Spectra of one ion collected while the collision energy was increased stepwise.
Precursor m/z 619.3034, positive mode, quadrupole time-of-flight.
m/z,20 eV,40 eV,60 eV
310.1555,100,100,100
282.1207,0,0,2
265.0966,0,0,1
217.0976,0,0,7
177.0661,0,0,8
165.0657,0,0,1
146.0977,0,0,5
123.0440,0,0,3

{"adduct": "[2M+H]+", "fragments": "310.1555 C18H20N3O2+", "formula": "C18H19N3O2", "smiles": "COc1ccc2oc(N3CCC(Cc4ccncc4)C3)nc2c1"}
